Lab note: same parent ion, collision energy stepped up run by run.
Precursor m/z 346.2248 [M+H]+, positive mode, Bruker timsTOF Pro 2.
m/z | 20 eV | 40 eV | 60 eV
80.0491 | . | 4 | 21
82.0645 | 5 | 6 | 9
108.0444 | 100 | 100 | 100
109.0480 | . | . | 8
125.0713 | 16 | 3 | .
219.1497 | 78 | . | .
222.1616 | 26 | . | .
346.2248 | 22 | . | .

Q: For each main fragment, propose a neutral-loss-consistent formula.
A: 222.1616 C12H20N3O+; 219.1497 C13H19N2O+; 125.0713 C6H9N2O+; 108.0444 C6H6NO+; 80.0491 C5H6N+
Q: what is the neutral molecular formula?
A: C18H27N5O2
Q: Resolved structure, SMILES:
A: CN(C)Cc1nc(C2(NC(=O)c3cccn3C)CCCCCC2)no1
